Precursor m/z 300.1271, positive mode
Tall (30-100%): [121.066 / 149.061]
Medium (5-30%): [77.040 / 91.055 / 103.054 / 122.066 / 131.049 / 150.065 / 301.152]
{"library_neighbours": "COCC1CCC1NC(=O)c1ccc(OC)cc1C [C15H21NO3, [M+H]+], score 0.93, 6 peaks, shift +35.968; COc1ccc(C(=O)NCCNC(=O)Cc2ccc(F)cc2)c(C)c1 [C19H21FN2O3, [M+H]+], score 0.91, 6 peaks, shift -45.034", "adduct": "[M+H]+", "formula": "C14H21NO4S", "diagnostic_ions": "91.055 = benzyl/tropylium, 77.040 = phenyl", "smiles": "Cc1cc(CNS(=O)(=O)CC(C)(C)C)ccc1C(=O)O", "instrument": "Bruker timsTOF Pro 2", "collision_energy": "stepped 20/40/60 eV", "ccs": "176.0"}
